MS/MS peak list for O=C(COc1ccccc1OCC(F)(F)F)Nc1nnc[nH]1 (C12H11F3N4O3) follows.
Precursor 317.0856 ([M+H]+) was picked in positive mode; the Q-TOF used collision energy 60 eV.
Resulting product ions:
(69.045 3); (77.020 3); (77.039 14) (C6H5+); (83.029 7); (83.048 4) (C5H7O+); (84.043 78); (85.051 21) (C2H5N4+); (97.051 100) (C3H5N4+); (107.036 3); (108.043 7); (111.030 35) (C3H3N4O+); (121.029 42) (C7H5O2+); (122.036 33); (127.035 4) (C7H5F2+)
Ion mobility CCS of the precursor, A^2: 160.1
